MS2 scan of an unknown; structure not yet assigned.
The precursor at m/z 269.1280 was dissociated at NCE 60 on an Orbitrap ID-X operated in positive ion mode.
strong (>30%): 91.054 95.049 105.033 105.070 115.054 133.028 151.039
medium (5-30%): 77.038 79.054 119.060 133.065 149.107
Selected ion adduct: [M+H]+
Molecular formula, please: C16H16N2O2
Functional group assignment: amide; benzene ring; pyridine
Annotation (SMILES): CN(C(=O)c1ccccc1OC1CC1)c1ccccn1
